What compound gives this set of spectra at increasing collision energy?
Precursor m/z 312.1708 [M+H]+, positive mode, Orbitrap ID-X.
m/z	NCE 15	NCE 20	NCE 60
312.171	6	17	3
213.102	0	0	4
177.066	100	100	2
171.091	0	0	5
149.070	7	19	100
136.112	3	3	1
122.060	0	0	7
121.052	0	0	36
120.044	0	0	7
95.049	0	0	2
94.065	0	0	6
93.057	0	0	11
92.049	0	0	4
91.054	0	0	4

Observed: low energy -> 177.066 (C9H9N2O2+) base peak; high energy -> 149.070 (C8H9N2O+) base peak.
Fragments	177.066 C9H9N2O2+; 149.070 C8H9N2O+; 121.052 C7H7NO+
Formula	C18H21N3O2
Smiles	O=C(Cn1nc(C2CC2)ccc1=O)NCCCc1ccccc1
